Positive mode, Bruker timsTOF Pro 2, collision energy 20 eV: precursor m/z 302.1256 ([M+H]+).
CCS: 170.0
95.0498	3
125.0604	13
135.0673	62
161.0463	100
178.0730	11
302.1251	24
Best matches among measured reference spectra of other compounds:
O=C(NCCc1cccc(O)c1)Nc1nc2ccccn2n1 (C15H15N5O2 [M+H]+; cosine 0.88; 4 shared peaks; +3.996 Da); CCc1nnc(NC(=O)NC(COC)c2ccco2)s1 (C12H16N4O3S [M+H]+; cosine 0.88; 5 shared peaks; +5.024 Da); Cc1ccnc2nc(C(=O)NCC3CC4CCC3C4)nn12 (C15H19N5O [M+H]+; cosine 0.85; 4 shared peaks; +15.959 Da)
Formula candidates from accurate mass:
C9H18F3N5OS (-0.3 ppm), C14H15N5O3 (+2.8 ppm), C11H21F2NO4S (+7.9 ppm), C7H20FN7OS2 (+9.4 ppm); 33 CHNOPSFCl formulas within 10 ppm
Deduce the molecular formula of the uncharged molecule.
C14H15N5O3
Identify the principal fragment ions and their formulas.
161.0463 C7H5N4O+, 135.0673 C6H7N4+, 125.0604 C7H9O2+
In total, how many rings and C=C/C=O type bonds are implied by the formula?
10
Can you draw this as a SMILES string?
COCC(NC(=O)Nc1nnc2ccccn12)c1ccco1
